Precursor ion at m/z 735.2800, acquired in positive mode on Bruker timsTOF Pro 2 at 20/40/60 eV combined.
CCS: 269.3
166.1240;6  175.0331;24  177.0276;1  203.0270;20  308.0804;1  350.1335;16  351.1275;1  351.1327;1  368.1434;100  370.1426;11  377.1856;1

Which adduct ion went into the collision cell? [2M+H]+
Formula: C20H21N3O2S
For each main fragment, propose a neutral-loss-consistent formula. 350.1335 C20H20N3OS+, 175.0331 C9H7N2S+, 166.1240 C10H16NO+
Q: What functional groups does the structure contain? amide; benzene ring; pyridine; thiazole
Putative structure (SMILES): CCCOc1ccc(NC(=O)Cc2csc(-c3cccnc3)n2)c(C)c1
